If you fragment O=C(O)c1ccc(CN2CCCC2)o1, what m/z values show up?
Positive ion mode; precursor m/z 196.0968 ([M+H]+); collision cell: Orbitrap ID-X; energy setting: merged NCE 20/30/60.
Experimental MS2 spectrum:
[51.0227, 11%],[53.0383, 5%],[69.0331, 12%],[70.0648, 8%],[79.0175, 47%],[81.0332, 11%],[86.0032, 9%],[97.0280, 16%],[106.9996, 5%],[125.0229, 100%],[196.0967, 28%]
